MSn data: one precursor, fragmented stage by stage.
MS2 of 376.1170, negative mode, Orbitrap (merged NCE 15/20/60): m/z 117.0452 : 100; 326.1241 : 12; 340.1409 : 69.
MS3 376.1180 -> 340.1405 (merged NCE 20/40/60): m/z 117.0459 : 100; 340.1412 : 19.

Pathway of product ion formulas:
C17H19ClN5O3- -(ClH)-> C17H18N5O3-
Question: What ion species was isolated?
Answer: [M+Cl]-
Question: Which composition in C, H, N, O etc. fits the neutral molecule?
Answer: C17H19N5O3
Question: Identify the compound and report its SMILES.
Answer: COC(=O)C(C)(Cn1cnc2ccccc21)NC(=O)Cn1cccn1
